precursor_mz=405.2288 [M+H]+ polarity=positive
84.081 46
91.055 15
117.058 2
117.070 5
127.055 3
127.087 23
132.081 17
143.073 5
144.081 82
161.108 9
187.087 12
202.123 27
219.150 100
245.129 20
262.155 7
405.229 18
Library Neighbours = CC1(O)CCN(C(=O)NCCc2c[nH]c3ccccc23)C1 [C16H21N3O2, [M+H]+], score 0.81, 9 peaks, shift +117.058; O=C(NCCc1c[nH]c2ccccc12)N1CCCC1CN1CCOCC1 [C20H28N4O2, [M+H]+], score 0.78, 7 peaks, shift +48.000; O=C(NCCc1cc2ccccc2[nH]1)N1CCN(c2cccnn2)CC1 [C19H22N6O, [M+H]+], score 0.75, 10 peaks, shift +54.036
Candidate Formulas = C24H28N4O2 (+0.7 ppm), C21H29FN4O3 (-2.1 ppm), C19H29ClN8 (+2.9 ppm), C12H34FN8O2PS (-7.9 ppm); 78 CHNOPSFCl formulas within 10 ppm
Formula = C24H28N4O2
Precursor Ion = C24H29N4O2+
Fragments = 219.150 C13H19N2O+; 144.081 C10H10N+; 84.081 C5H10N+
Smiles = O=C(NCCc1cc2ccccc2[nH]1)NC1CCCN(C(=O)Cc2ccccc2)C1
Name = 3-[2-(1H-indol-2-yl)ethyl]-1-[1-(2-phenylacetyl)piperidin-3-yl]urea
Instrument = Bruker timsTOF Pro 2
Collision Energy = stepped 20/40/60 eV
Ccs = 189.4
